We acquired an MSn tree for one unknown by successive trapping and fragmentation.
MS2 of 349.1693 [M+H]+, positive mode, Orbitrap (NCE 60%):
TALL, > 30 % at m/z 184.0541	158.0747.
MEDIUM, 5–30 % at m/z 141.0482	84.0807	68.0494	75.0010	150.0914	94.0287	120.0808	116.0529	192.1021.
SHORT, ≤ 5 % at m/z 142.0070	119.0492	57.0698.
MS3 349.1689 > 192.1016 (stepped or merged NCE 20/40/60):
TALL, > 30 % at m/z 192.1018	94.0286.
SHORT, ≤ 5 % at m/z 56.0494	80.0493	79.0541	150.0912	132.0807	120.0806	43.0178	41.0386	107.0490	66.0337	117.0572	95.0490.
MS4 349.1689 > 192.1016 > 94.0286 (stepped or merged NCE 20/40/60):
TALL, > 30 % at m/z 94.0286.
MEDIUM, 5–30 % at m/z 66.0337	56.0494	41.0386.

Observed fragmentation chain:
C17H25N4O2S+ -(C6H11N3S)-> C11H14NO2+
{"formula": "C17H24N4O2S", "smiles": "CC(C)Cc1nnc(NC(=O)CC2(n3cccc3)CCOCC2)s1", "name": "EiM08-38804"}
